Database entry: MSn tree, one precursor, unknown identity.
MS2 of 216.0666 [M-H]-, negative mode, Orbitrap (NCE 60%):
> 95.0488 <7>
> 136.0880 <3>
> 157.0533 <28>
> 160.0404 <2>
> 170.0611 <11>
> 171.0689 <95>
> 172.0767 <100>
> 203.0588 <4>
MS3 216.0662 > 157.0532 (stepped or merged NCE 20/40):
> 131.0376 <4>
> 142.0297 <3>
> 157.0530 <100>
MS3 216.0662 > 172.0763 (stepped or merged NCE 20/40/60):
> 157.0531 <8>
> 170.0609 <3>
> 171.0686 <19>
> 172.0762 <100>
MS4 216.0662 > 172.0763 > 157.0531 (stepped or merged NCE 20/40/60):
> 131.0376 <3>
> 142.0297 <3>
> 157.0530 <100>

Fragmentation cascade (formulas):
C12H10NO3- -(C2H3O2)-> C10H7NO-
C12H10NO3- -(CO2)-> C11H10NO- -(CH3)-> C10H7NO-
1. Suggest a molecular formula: C12H11NO3
2. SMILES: Cc1cc(C)c2[nH]cc(C(=O)O)c(=O)c2c1
